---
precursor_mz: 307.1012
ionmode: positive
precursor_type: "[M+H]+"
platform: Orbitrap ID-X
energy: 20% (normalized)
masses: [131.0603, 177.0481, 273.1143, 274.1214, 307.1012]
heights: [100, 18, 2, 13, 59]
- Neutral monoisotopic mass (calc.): 306.0939
- Precursor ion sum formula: C17H15N4S+
- What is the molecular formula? C17H14N4S
- Note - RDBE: 13
- Molecular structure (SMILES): Cc1nc(SCc2nc3ccccc3[nH]2)c2ccccc2n1
- Chemical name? 4-(1H-Benzoimidazol-2-ylmethylsulfanyl)-2-methyl-quinazoline
